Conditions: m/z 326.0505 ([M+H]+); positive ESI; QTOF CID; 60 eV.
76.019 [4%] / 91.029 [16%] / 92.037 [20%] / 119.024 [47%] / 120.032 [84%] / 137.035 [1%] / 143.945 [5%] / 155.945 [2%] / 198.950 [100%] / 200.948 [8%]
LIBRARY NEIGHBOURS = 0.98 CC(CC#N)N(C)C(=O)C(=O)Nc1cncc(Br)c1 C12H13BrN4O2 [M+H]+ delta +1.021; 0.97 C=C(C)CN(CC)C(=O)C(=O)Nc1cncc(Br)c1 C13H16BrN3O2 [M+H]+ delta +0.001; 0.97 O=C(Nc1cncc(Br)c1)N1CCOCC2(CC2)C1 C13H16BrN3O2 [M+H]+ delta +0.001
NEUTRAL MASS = 325.0426
FORMULA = C13H16BrN3O2
FRAGMENTS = 198.950 C6H4BrN2O+, 120.032 C6H4N2O+, 119.024 C6H3N2O+
SMILES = CC1CCC(C)N1C(=O)C(=O)Nc1cncc(Br)c1
